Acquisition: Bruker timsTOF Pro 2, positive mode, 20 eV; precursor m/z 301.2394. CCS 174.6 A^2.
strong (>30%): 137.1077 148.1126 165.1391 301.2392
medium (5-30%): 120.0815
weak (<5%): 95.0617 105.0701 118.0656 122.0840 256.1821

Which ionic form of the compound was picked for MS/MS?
[M+H]+
Which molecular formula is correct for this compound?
C18H28N4
Substructure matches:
secondary amine; tertiary amine; benzene ring; pyrazole
Structure, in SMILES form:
CN(C)Cc1ccccc1CNCc1c[nH]nc1C(C)(C)C
